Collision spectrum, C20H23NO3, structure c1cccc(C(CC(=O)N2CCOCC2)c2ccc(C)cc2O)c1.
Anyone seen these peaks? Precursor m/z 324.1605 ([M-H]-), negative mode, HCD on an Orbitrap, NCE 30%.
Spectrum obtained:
59.0132[3];
107.0496[2];
128.0710[4];
159.0440[8];
209.0960[38];
235.0758[2];
237.0909[100];
324.1592[16]
